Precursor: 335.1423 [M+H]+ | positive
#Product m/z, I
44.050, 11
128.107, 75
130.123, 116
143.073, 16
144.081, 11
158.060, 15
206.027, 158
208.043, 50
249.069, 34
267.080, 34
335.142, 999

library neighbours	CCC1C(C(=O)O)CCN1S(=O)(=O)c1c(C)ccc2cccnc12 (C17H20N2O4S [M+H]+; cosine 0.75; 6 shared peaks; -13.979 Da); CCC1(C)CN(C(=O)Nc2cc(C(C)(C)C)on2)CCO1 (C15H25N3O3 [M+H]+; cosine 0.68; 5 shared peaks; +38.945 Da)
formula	C17H22N2O3S
fragments	267.080 C12H15N2O3S+, 249.069 C12H13N2O2S+, 208.043 C10H10NO2S+, 206.027 C10H8NO2S+, 130.123 C7H16NO+, 128.107 C7H14NO+
groups	sulfonamide; benzene ring; pyridine; morpholine
smiles	CCC1(C)COCCN1S(=O)(=O)c1c(C)ccc2ncccc12
instrument	Orbitrap ID-X
collision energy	NCE 20%
